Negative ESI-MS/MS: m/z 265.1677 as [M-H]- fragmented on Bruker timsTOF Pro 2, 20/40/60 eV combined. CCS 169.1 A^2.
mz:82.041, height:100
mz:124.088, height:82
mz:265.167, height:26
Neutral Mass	266.1743
Formula	C13H22N4O2
Fragments	124.088 C6H10N3-; 82.041 C3H4N3-
Groups	urea; pyrazole
Smiles	CC(C)n1nccc1NC(=O)NC1(C)CCOCC1
Name	1-(4-methyloxan-4-yl)-3-[1-(propan-2-yl)-1H-pyrazol-5-yl]urea
